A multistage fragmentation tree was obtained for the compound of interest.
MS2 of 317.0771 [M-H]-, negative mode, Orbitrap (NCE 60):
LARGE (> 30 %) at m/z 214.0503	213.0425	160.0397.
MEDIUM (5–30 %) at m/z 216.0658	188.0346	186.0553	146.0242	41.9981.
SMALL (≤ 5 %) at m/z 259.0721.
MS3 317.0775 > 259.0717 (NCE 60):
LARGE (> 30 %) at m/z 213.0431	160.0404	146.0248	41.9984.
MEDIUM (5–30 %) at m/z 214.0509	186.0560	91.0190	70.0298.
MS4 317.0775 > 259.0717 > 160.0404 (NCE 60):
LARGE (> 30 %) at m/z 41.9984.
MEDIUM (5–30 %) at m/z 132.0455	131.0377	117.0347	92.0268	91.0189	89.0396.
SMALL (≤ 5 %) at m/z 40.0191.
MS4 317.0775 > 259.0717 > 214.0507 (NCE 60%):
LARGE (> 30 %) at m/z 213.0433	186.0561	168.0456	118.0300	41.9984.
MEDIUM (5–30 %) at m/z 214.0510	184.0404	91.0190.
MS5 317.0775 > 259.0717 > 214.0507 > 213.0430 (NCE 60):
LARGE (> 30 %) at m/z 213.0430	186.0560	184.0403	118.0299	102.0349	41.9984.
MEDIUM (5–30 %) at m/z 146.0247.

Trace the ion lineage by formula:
C15H13N2O6- -(C2H2O2)-> C13H11N2O4- -(C4H5NO2)-> C9H6NO2-
C15H13N2O6- -(C2H2O2)-> C13H11N2O4- -(CH3NO)-> C12H8NO3- -(H)-> C12H7NO3-
Elemental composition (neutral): C15H14N2O6
In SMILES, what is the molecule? O=C(O)COc1cccc2c1CN(C1CCC(=O)NC1=O)C2=O
